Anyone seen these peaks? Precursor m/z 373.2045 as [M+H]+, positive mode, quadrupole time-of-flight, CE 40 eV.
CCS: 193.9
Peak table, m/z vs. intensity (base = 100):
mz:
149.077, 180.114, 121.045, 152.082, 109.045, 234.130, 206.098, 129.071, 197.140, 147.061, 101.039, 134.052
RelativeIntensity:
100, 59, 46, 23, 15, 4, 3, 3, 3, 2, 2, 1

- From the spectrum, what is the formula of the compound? C20H25FN4O2
- Proposed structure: O=C(NCCCn1nc2n(c1=O)CCCC2)C1(c2ccc(F)cc2)CCC1
